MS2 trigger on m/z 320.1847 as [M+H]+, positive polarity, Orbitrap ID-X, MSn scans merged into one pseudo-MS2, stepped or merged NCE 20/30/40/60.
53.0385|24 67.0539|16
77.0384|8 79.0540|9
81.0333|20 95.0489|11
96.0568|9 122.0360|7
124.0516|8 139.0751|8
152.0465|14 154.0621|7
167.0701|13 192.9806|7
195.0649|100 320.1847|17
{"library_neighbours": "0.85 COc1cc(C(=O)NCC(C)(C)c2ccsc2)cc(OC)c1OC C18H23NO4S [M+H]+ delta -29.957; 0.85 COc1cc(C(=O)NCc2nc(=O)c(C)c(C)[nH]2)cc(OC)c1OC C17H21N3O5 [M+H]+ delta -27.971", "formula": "C18H25NO4", "precursor_ion": "C18H26NO4+", "fragments": "195.0649 C10H11O4+; 167.0701 C9H11O3+; 152.0465 C8H8O3+; 96.0568 C6H8O+; 95.0489 C6H7O+; 81.0333 C5H5O+; 67.0539 C5H7+; 53.0385 C4H5+", "diagnostic_ions": "77.0384 = phenyl", "rdbe": "7", "groups": "amide; methoxy; benzene ring", "smiles": "COc1cc(C(=O)NCCC2=CCCCC2)cc(OC)c1OC"}
